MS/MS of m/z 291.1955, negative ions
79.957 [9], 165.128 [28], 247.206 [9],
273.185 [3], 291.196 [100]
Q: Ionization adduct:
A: [M-H]-
Q: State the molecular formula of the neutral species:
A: C18H28O3
Q: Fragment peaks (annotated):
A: 247.206 C17H27O-; 165.128 C11H17O-
Q: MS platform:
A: Orbitrap ID-X, MSn scans merged into one pseudo-MS2
Q: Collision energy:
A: NCE 20/40/45/60 merged
